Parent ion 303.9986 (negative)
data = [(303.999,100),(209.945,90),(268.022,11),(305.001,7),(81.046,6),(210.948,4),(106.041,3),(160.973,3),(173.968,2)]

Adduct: [M-H]-. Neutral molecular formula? C10H12ClN3O2S2. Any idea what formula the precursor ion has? C10H11ClN3O2S2-. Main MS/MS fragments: 268.022 C10H10N3O2S2-; 209.945 C5H5ClNO2S2-; 81.046 C4H5N2-. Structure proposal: Cc1cc(S(=O)(=O)NCc2c[nH]nc2C)sc1Cl. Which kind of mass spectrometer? Bruker timsTOF Pro 2. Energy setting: 20 eV. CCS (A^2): 166.2.
